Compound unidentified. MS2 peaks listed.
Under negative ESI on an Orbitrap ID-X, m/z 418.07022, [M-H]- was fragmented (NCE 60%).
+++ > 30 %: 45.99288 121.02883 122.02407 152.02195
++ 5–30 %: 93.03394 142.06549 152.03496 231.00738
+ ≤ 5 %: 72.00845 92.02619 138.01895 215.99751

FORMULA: C18H17N3O7S
GROUPS: carboxylic acid; methoxy; nitro; sulfonamide; benzene ring; indole
SMILES: COc1ccc(S(=O)(=O)NC(Cc2c[nH]c3ccccc23)C(=O)O)cc1[N+](=O)[O-]
